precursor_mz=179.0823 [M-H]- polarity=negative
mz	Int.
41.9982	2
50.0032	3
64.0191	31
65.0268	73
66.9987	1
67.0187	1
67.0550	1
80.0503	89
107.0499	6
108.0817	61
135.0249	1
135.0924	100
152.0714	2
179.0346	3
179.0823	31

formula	C9H12N2O2
fragments	135.0924 C8H11N2-; 65.0268 C4H3N-; 64.0191 C4H2N-
rdbe	5
smiles	Cn1ncc(C2CCC2)c1C(=O)O
instrument	Orbitrap ID-X, MSn scans merged into one pseudo-MS2
collision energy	NCE 15/20/40/60 merged
